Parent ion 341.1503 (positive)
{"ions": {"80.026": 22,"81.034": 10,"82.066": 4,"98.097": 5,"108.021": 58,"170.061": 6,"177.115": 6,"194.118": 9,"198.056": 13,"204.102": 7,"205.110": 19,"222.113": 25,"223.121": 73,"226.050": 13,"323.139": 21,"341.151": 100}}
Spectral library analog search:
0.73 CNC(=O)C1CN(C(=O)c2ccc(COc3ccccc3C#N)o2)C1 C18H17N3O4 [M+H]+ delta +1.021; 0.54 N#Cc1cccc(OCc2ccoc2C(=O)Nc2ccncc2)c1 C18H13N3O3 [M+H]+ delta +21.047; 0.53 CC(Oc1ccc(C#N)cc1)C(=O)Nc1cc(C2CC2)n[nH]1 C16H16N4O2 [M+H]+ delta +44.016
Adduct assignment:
[M+H]+
Exact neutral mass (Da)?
340.1423
Molecular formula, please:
C19H20N2O4
Which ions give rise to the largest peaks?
222.113 C12H16NO3+, 108.021 C6H4O2+, 80.026 C5H4O+
Proposed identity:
2-{[5-(4-hydroxy-3,3-dimethylpyrrolidine-1-carbonyl)furan-2-yl]methoxy}benzonitrile
Give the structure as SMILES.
CC1(C)CN(C(=O)c2ccc(COc3ccccc3C#N)o2)CC1O
Instrument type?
Bruker timsTOF Pro 2
CE:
20/40/60 eV combined
Collision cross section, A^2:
179.8
